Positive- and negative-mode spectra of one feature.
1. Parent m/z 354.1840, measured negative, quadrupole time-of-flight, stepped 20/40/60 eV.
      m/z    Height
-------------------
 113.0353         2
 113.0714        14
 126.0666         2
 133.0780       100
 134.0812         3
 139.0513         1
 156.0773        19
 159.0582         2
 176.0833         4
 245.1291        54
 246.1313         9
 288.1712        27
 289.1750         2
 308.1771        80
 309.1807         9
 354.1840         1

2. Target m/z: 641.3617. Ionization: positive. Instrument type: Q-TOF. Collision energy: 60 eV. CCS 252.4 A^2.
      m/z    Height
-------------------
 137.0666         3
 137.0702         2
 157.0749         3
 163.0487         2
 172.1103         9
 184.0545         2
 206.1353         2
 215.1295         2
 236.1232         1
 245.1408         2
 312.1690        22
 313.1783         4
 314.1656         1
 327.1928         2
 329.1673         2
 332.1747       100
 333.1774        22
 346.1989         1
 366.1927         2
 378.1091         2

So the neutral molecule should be 309.1858 from 354.1840 as [M+HCOO]-; 309.1862 from 641.3617 as [2M+Na]+.
1. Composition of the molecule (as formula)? C16H24FN3O2
2. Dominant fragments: from the [M+HCOO]- precursor, 308.1771 C16H23FN3O2-; 288.1712 C16H22N3O2-; 245.1291 C14H17N2O2-; 156.0773 C6H10N3O2-; 133.0780 C5H10FN2O-
3. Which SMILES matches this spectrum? Cc1cccc(C(C)CNC(=O)NC(C)C(=O)NCCF)c1
